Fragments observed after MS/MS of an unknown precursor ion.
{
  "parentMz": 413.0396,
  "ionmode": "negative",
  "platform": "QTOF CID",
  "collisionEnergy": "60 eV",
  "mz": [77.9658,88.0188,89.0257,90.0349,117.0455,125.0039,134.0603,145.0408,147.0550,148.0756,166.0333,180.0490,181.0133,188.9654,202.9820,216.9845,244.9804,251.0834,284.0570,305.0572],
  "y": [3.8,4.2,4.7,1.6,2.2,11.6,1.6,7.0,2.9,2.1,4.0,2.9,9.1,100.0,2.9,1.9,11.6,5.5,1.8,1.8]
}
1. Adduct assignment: [M-H]-
2. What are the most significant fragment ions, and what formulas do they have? 244.9804 C8H6ClN2O3S-, 77.9658 NO2S-
3. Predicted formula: C17H19ClN2O4S2
4. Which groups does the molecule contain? amide; sulfonamide; benzene ring; aryl chloride
5. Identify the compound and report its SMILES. CC(c1ccc(S(C)=O)cc1)N(C)C(=O)c1ccc(S(N)(=O)=O)cc1Cl
